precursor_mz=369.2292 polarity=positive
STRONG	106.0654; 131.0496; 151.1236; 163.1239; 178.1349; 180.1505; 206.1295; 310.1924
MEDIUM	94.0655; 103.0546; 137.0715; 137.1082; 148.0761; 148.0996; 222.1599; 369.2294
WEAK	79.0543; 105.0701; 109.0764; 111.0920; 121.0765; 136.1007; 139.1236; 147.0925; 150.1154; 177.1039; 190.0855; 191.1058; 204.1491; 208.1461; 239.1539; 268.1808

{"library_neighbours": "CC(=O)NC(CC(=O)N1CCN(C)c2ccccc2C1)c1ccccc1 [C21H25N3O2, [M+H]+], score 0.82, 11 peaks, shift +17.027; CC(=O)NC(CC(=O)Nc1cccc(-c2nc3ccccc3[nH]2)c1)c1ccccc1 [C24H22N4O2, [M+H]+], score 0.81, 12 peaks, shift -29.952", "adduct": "[M+H]+", "neutral_mass": "368.2212", "formula": "C21H28N4O2", "fragments": "206.1295 C11H16N3O+, 180.1505 C10H18N3+, 163.1239 C10H15N2+", "rdbe": "10", "name": "N-{3-[1-methyl-2-(propan-2-yl)-1H,4H,5H,6H,7H-imidazo[4,5-c]pyridin-5-yl]-3-oxo-1-phenylpropyl}acetamide", "smiles": "c1ccc(C(CC(=O)N2CCc3c(nc(C(C)C)n3C)C2)NC(C)=O)cc1", "instrument": "Bruker timsTOF Pro 2", "collision_energy": "40 eV", "ccs": "186.6"}
